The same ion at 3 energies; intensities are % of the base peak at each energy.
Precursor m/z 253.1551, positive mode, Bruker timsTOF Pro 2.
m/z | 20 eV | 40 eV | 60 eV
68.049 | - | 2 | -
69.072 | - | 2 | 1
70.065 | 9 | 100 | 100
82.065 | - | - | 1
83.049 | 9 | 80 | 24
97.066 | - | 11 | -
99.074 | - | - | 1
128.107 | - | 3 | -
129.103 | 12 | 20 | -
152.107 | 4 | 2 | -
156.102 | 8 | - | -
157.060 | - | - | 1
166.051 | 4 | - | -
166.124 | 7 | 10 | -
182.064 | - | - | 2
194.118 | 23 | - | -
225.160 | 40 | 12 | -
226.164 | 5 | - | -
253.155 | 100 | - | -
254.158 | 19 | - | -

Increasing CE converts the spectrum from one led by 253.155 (C13H21N2O3+) to one led by 70.065 (C4H8N+).
Q: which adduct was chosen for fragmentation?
[M+H-H2O]+
What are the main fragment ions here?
225.160 C12H21N2O2+, 194.118 C11H16NO2+, 166.124 C10H16NO+, 129.103 C6H13N2O+, 97.066 C6H9O+, 83.049 C5H7O+, 70.065 C4H8N+
Neutral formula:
C13H22N2O4
Give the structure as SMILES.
CNC(=O)C1CCCN1C(=O)CC(C)(C)CC(=O)O
